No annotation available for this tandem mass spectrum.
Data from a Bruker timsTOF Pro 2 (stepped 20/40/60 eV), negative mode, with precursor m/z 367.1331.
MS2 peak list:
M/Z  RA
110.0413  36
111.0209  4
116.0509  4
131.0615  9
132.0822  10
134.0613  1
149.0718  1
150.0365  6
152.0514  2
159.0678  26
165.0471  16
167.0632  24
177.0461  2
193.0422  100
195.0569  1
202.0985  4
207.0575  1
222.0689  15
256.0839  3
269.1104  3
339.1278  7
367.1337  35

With [M-H]- as the ion type, we get M = 367.1331 + 1.0073 = 368.1404.
Mass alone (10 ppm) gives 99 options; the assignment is C18H17FN6O2, error +1.8 ppm, RDBE 13.
Annotated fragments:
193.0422 C9H6FN2O2-, loss of C9H10N4
167.0632 C8H8FN2O-, loss of C10H8N4O
165.0471 C8H6FN2O-, loss of C10H10N4O
159.0678 C8H7N4-, loss of C10H9FN2O2
150.0365 C8H5FNO-, loss of C10H11N5O
131.0615 C8H7N2-, loss of C10H9FN4O2
110.0413 C6H5FN-, loss of C12H11N5O2
Possible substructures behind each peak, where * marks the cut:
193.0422 *C(=O)NCC(=O)Nc1ccc(F)cc1
167.0632 *NCC(=O)Nc1ccc(F)cc1
165.0471 *NCC(=O)Nc1ccc(F)cc1
159.0678 *n1nnc(-c2ccccc2C)n1
Our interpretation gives N-{[(4-fluorophenyl)carbamoyl]methyl}-2-[5-(2-methylphenyl)-2H-1,2,3,4-tetrazol-2-yl]acetamide (C18H17FN6O2): Cc1ccccc1-c1nnn(CC(=O)NCC(=O)Nc2ccc(F)cc2)n1
